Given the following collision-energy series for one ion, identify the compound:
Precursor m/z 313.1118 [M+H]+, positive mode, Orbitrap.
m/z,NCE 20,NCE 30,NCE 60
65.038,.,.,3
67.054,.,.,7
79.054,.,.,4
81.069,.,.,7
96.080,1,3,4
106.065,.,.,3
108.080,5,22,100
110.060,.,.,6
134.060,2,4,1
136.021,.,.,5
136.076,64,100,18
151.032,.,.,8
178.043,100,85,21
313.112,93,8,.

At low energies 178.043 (C8H8N3S+) dominates the spectrum; 108.080 (C7H10N+) does so at high energies.
Top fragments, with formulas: 178.043 C8H8N3S+, 136.076 C8H10NO+, 108.080 C7H10N+
Deduce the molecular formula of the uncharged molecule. C16H16N4OS
What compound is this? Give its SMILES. Cc1ccc(C)n1CC(=O)Nc1nc(-c2ccccn2)cs1
